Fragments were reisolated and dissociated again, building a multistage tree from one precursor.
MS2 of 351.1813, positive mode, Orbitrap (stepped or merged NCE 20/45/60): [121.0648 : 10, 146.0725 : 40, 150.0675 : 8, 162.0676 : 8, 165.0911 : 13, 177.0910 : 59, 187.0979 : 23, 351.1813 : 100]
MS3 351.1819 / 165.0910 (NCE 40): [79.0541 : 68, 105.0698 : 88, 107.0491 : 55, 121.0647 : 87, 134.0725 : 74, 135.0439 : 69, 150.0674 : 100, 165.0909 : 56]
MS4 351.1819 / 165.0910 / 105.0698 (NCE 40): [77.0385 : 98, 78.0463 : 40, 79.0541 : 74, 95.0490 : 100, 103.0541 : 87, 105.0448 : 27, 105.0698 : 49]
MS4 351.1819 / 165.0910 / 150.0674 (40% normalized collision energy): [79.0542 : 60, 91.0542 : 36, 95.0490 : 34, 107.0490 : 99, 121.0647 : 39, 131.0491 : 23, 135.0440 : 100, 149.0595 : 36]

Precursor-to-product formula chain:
C20H23N4O2+, minus C10H10N4 gives C10H13O2+, minus C2H4O2 gives C8H9+
C20H23N4O2+, minus C10H10N4 gives C10H13O2+, minus CH3 gives C9H10O2+
1. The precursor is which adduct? [M+H]+
2. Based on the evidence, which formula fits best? C20H22N4O2
3. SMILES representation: n1c(C2CC2)cc2c(N3CCc4cc(OC)c(OC)cc4C3)nccn12
4. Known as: 2-{2-cyclopropylpyrazolo[1,5-a]pyrazin-4-yl}-6,7-dimethoxy-1,2,3,4-tetrahydroisoquinoline
